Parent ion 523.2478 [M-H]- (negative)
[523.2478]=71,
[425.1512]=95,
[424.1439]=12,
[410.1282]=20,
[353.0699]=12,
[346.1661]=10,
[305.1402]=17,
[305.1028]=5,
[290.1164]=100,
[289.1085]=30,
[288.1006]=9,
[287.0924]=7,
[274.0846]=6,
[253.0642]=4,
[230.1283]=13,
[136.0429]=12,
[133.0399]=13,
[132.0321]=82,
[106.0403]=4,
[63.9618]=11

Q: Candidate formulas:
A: C35H37FOS (+0.3 ppm), C19H43ClF2N6O2S2 (+1.0 ppm), C27H36N6O3S (-3.6 ppm); 150 CHNOPSFCl formulas within 5 ppm
Q: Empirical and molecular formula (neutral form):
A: C27H36N6O3S
Q: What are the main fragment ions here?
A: 424.1439 C21H22N5O3S-; 410.1282 C20H20N5O3S-; 353.0699 C17H13N4O3S-; 346.1661 C20H20N5O-; 63.9618 O2S-
Q: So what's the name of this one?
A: Fedratinib
Q: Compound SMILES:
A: c1(Nc2cccc(S(=O)(=O)NC(C)(C)C)c2)nc(Nc2ccc(OCCN3CCCC3)cc2)ncc1C
Q: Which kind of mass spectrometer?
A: Orbitrap ID-X
Q: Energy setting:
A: merged NCE 20/45/60
